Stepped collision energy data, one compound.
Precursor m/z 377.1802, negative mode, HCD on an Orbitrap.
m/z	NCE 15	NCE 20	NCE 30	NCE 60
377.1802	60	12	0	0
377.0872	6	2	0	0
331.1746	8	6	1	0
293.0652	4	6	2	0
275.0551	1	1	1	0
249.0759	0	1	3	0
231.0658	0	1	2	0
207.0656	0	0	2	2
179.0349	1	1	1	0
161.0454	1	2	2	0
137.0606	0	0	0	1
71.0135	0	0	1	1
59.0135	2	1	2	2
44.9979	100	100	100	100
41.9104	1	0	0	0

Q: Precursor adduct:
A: [M+HCOO]-
Q: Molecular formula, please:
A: C16H28O7
Q: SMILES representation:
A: CC1(C)OC2(C)CCC1CC2OC1OC(CO)C(O)C(O)C1O
Q: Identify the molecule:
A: (1R,4S,6R)-1,3,3-Trimethyl-2-oxabicyclo[2.2.2]oct-6-yl beta-D-glucopyranoside
